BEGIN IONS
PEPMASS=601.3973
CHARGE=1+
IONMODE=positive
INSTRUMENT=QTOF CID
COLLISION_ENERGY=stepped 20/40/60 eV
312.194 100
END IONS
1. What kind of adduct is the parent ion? [2M+Na]+
2. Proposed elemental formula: C18H27NO2
